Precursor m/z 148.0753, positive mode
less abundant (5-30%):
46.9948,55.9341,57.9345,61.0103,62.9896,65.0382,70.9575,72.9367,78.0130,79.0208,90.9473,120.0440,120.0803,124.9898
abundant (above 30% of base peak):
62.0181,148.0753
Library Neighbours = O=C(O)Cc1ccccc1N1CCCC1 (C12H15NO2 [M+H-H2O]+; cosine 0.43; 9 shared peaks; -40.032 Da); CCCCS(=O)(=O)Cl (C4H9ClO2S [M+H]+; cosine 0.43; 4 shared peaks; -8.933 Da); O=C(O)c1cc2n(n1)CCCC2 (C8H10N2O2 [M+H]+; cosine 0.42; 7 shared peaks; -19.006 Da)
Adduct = [M+H-H2O]+
Neutral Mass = 165.0790
Formula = C9H11NO2
Rdbe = 5
Smiles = O=C(O)c1ccn2c1CCCC2
Name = 5,6,7,8-tetrahydroindolizine-1-carboxylic acid
Instrument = Orbitrap ID-X
Collision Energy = merged NCE 20/45/60
